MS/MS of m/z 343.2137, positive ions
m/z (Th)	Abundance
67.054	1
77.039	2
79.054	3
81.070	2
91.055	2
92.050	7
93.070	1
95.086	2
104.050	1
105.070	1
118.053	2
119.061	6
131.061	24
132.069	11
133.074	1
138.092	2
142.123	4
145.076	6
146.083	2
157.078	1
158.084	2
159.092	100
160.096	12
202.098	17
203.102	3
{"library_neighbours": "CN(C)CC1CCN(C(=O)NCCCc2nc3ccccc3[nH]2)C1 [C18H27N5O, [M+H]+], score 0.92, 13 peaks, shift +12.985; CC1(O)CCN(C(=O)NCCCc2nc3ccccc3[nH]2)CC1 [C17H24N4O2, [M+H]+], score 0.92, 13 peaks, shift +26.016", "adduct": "[M+H]+", "formula": "C19H26N4O2", "fragments": "202.098 C11H12N3O+, 159.092 C10H11N2+, 132.069 C8H8N2+, 131.061 C8H7N2+, 92.050 C6H6N+", "smiles": "O=C(NCCCc1nc2ccccc2[nH]1)N1CCC2(CCOCC2)C1", "instrument": "Bruker timsTOF Pro 2", "collision_energy": "60 eV", "ccs": "191.2"}
